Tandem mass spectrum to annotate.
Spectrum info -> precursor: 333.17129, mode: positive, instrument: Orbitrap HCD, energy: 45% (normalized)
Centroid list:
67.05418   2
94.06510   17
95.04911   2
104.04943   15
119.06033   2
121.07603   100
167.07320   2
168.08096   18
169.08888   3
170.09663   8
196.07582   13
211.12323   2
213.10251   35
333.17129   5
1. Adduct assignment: [M+H]+
2. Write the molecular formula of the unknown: C20H20N4O
3. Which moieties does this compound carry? amide; benzene ring; pyridine; imidazole
4. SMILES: O=C(NC1CCc2nc[nH]c2C1)c1cc(C2CC2)nc2ccccc12
